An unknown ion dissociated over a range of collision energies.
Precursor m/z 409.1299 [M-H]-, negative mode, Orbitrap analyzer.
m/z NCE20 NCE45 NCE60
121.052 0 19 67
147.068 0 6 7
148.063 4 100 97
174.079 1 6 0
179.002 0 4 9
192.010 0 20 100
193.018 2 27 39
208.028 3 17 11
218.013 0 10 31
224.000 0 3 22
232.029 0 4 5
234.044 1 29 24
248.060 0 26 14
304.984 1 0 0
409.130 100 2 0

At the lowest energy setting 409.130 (C19H18ClN8O-) is the base peak; at the highest, 192.010 (C9H5ClN2O-) is.
Fragments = 248.060 C12H11ClN3O-; 234.044 C11H9ClN3O-; 218.013 C10H5ClN3O-; 208.028 C9H7ClN3O-; 193.018 C9H6ClN2O-; 192.010 C9H5ClN2O-; 148.063 C6H6N5-; 121.052 C5H5N4-
Formula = C19H19ClN8O
Smiles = Cc1nc2cncc(N3CCN(Cc4nc5ccc(Cl)cc5c(=O)[nH]4)CC3)n2n1
